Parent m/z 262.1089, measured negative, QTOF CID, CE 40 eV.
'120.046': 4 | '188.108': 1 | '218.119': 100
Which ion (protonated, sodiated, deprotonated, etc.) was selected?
[M-H]-
Possible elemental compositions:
C7H17N7O2S (-1.0 ppm), C14H17NO4 (+1.6 ppm), C9H18ClN5O2 (+4.8 ppm), C12H22FNS2 (-6.1 ppm), C12H14FN5O (-7.8 ppm); 14 CHNOPSFCl formulas within 10 ppm
Identify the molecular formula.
C14H17NO4
Fragment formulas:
218.119 C13H16NO2-, 120.046 C7H6NO-
SMILES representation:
c1cc(C(=O)NC2CCOC2(C)C)ccc1C(=O)O
